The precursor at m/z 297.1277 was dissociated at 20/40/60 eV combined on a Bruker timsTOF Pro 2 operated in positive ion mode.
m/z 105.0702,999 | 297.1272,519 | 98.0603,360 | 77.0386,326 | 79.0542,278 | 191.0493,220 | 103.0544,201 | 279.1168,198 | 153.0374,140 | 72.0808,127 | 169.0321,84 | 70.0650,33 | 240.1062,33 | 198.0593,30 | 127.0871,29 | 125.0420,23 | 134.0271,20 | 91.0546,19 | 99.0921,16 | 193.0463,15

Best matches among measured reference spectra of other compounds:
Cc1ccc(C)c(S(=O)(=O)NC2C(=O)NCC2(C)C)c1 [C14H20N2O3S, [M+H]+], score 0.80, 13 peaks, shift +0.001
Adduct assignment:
[M+H]+
Suggest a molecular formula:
C14H20N2O3S
Key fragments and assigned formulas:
279.1168 C14H19N2O2S+; 169.0321 C8H9O2S+; 153.0374 C8H9OS+; 105.0702 C8H9+; 103.0544 C8H7+; 98.0603 C5H8NO+; 77.0386 C6H5+; 72.0808 C4H10N+
Substructure-indicative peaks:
77.0386 = phenyl, 70.0650 = pyrrolinium (proline/pyrrolidine immonium)
Which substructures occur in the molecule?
amide; sulfonamide; benzene ring; pyrrolidine
Connectivity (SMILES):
Cc1ccc(C)c(S(=O)(=O)NCC(=O)N2CCCC2)c1
